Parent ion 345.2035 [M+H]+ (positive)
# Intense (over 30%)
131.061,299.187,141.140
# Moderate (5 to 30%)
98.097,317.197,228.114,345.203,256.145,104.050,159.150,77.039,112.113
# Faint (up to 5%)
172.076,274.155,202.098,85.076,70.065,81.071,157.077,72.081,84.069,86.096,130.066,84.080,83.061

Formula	C17H24N6O2
Precursor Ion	C17H25N6O2+
Fragments	159.150 C8H19N2O+, 141.140 C8H17N2+, 104.050 C7H6N+, 98.097 C6H12N+, 77.039 C6H5+
Diagnostic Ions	77.039 = phenyl
Groups	amide, alcohol, tertiary amine, benzene ring, piperazine
Smiles	CC(C)(O)CN1CCN(C(=O)Cc2ccc(-n3cnnn3)cc2)CC1
Instrument	Bruker timsTOF Pro 2
Collision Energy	stepped 20/40/60 eV
Ccs	180.3
